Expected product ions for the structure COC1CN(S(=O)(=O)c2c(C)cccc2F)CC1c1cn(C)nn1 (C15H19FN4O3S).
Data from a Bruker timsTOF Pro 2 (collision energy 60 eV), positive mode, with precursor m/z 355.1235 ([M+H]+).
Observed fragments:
large, >30%: [80.050 [C5H6N+] 94.066 107.062 109.046 [C7H6F+] 121.077]
medium, 5-30%: [83.030 93.058 149.083]
CCS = 178.4
